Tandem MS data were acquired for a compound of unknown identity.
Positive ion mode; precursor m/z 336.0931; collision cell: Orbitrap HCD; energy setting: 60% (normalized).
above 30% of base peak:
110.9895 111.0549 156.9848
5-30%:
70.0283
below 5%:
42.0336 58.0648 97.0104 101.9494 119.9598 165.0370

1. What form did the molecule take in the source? [M+H]+
2. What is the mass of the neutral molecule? 335.0859
3. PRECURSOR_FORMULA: C16H19ClN3OS+
4. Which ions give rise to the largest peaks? 110.9895 C5H3OS+
5. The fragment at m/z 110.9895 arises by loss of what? C11H16ClN3
6. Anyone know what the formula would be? C16H18ClN3OS
7. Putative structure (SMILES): CN1CCN(c2c(Cl)cccc2NC(=O)c2cccs2)CC1
